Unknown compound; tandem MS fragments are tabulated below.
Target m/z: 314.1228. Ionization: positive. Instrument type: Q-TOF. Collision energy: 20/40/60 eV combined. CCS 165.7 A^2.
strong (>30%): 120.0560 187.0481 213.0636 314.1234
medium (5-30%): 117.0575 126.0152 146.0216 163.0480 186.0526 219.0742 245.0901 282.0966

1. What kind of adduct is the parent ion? [M+H]+
2. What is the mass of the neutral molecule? 313.1150
3. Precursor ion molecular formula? C13H15F3N5O+
4. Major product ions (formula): 213.0636 C10H8F3N2+, 187.0481 C8H6F3N2+, 120.0560 C6H6N3+
5. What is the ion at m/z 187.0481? C8H6F3N2+
6. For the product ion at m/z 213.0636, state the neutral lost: C3H7N3O
7. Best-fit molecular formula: C13H14F3N5O
8. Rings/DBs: 8
9. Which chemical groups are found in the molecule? methoxy, aniline nitrogen, pyridine, pyrrolidine, trifluoromethyl
10. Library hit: 2-[(2S,4R)-4-methoxy-2-(1H-1,2,4-triazol-5-yl)pyrrolidin-1-yl]-5-(trifluoromethyl)pyridine
11. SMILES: COC1CC(c2ncn[nH]2)N(c2ccc(C(F)(F)F)cn2)C1
